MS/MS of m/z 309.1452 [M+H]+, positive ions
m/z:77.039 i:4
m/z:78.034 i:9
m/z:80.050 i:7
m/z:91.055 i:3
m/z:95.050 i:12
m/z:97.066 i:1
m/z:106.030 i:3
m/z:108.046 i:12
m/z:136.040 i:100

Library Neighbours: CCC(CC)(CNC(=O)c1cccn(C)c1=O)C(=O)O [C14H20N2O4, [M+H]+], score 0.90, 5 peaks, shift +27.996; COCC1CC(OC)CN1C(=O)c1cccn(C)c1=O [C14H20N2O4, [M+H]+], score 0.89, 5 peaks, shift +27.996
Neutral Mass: 308.1372
Formula: C15H20N2O5
Groups: carboxylic acid, amide, pyridine
Smiles: Cn1cccc(C(=O)NCC(C(=O)O)C2CCOCC2)c1=O
Instrument: Bruker timsTOF Pro 2
Collision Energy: 60 eV
Ccs: 171.6
